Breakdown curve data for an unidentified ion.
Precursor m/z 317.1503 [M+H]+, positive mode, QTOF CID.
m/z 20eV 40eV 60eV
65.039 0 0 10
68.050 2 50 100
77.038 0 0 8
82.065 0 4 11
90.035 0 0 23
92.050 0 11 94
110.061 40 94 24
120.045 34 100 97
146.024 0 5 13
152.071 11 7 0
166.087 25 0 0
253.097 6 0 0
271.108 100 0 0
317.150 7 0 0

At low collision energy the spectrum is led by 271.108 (C15H15N2O3+); at high energy, 68.050 (C4H6N+) takes over.
1. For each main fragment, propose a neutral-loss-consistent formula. 271.108 C15H15N2O3+; 166.087 C9H12NO2+; 152.071 C8H10NO2+; 146.024 C8H4NO2+; 120.045 C7H6NO+; 110.061 C6H8NO+; 92.050 C6H6N+; 90.035 C6H4N+
2. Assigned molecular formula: C17H20N2O4
3. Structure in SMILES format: C(=O)(OCC)c1ccccc1NC(=O)CCc1c(C)noc1C
